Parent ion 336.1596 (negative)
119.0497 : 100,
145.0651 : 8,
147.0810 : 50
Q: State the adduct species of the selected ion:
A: [M-H]-
Q: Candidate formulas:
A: C21H23NO3 (-2.7 ppm), C14H28FN3OS2 (+3.2 ppm), C13H25ClFN5O2 (-3.6 ppm), C15H28ClNO5 (+3.8 ppm), C8H22F3N7O4 (-4.9 ppm); 20 CHNOPSFCl formulas within 5 ppm
Q: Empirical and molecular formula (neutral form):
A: C21H23NO3
Q: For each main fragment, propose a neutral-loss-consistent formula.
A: 147.0810 C10H11O-, 145.0651 C10H9O-, 119.0497 C8H7O-
Q: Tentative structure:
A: COc1cccc(C2(NC(=O)C3CCCc4c(O)cccc43)CC2)c1
Q: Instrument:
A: Orbitrap ID-X
Q: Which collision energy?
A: NCE 60
